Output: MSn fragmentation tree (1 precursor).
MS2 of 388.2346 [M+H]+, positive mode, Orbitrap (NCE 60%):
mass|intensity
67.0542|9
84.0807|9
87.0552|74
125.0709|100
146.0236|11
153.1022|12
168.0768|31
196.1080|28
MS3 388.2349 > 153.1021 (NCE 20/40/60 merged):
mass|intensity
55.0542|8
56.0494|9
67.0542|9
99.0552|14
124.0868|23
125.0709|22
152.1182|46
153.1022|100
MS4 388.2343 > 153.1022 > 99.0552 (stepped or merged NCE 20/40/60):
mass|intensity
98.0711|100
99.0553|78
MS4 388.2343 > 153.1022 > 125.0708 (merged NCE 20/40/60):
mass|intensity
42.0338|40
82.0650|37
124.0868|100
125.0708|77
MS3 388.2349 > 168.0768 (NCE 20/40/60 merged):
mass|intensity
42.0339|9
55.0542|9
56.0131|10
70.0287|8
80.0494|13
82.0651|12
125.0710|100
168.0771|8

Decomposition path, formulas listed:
C20H30N5O3+ -(C12H17N3O2)-> C8H13N2O+ -(C4H6)-> C4H7N2O+
C20H30N5O3+ -(C12H17N3O2)-> C8H13N2O+ -(C2H4)-> C6H9N2O+
C20H30N5O3+ -(C13H20N2O)-> C7H10N3O2+
FORMULA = C20H29N5O3
SMILES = CC(C)(C)NC(=O)c1cccc(NC(=O)N2CCC(N3CCNC3=O)CC2)c1
